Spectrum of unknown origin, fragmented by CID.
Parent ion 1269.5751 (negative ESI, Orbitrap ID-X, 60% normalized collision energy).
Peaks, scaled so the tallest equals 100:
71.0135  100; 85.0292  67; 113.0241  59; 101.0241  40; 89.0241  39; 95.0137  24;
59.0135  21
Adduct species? [M+HCOO]-
What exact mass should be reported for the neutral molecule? 1224.5775
Precursor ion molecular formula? C58H93O30-
Formula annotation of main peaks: 113.0241 C5H5O3-, 101.0241 C4H5O3-, 89.0241 C3H5O3-, 85.0292 C4H5O2-, 71.0135 C3H3O2-
Annotation, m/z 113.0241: C5H5O3-
Which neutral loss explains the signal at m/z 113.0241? C53H88O27
Key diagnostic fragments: 113.0241 = hexuronic-acid or hexose ring fragment; 59.0135 = acetate or sugar cross-ring ion
Composition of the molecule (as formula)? C57H92O28
How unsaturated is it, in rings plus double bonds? 12
Ontology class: Steroids and steroid derivatives / Steroidal glycosides
State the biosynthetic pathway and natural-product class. Terpenoids / Steroids / Furostane steroids
Groups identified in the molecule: alcohol, glycoside, steroid-type tetracycle
Inferred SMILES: OC1C(CO)OC(OC2C(O)C(CO)OC(OC3C(OC4CCC5(C)C(=CCC6C5CCC5(C)C6CC6OC7(CCC(C)(COC8OC(CO)C(O)C(O)C8O)O7)C(C)C65)C4)OC(CO)C(OC4OC(C)C(O)C(O)C4O)C3O)C2O)C(O)C1O
Dominant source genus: Avena
